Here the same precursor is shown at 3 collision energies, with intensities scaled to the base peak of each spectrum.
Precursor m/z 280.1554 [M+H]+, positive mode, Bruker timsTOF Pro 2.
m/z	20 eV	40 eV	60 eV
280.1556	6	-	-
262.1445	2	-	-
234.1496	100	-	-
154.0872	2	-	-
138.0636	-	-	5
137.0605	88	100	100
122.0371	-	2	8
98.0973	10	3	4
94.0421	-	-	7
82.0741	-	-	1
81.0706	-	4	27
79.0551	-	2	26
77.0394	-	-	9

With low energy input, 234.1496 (C14H20NO2+) is the prominent product ion; with high energy input, 137.0605 (C8H9O2+) is.
fragments: 234.1496 C14H20NO2+, 137.0605 C8H9O2+, 98.0973 C6H12N+, 81.0706 C6H9+, 79.0551 C6H7+
formula: C15H21NO4
smiles: CCc1oc(C(=O)NC2(C(=O)O)CCCCC2)cc1C
name: 1-(5-ethyl-4-methylfuran-2-amido)cyclohexane-1-carboxylic acid
